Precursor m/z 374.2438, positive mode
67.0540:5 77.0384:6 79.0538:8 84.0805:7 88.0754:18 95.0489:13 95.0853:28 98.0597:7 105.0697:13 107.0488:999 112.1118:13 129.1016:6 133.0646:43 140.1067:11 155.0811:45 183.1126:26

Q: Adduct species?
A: [M+H]+
Q: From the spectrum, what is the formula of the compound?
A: C21H31N3O3
Q: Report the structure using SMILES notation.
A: O=C(NCc1ccc(OC2CCCC2)cc1)N1CCC(N2CCOCC2)C1
Q: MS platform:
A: Orbitrap ID-X
Q: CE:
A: 60% (normalized)
